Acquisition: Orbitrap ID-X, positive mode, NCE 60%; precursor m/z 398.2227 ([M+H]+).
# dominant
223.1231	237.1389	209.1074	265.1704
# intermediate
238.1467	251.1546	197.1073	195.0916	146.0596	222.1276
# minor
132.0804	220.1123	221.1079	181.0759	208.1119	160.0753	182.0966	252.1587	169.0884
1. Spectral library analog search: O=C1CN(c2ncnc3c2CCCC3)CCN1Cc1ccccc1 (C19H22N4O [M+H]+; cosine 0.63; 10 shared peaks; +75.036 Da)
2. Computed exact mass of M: 397.2154
3. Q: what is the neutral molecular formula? C26H27N3O
4. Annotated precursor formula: C26H28N3O+
5. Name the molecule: STAT5-IN-2
6. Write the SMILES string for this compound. CC1(C)CCN(CCOc2ccc3[nH]ccc3c2)c2ccc(-c3cccnc3)cc21
